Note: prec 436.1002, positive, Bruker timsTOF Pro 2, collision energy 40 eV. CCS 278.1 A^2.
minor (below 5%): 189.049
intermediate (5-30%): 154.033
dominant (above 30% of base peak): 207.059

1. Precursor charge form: [M+H]+
2. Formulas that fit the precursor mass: C17H21ClF2N3O4P (+0.7 ppm), C19H21N3O5S2 (+1.5 ppm), C17H24ClFN3O3PS (-4.4 ppm); 263 CHNOPSFCl formulas within 10 ppm
3. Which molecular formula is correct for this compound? C19H21N3O5S2
4. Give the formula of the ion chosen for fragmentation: C19H22N3O5S2+
5. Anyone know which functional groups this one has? ester, sulfonamide, benzene ring, thiophene, pyrimidine
6. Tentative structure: Cc1sc2nc(C(C)OC(=O)CCNS(=O)(=O)c3ccccc3)[nH]c(=O)c2c1C
